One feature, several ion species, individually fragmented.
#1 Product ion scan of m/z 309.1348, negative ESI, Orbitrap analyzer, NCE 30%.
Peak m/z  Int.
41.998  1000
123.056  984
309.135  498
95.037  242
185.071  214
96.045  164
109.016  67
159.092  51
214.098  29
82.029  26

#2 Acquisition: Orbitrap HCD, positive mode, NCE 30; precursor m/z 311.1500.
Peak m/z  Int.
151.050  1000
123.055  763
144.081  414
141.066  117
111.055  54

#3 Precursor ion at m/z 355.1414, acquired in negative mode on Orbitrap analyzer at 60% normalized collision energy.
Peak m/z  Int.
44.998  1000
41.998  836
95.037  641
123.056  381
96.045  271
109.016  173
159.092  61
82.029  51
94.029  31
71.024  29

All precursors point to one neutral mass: 310.1421 from 309.1348 as [M-H]-; 310.1427 from 311.1500 as [M+H]+; 310.1432 from 355.1414 as [M+HCOO]-.
formula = C17H18N4O2
fragments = from the [M+HCOO]- precursor, 94.029 C5H4NO-, 82.029 C4H4NO-, 41.998 CNO-
smiles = Cc1ccc(=O)n(CC(=O)NCCc2c[nH]c3ccccc23)n1
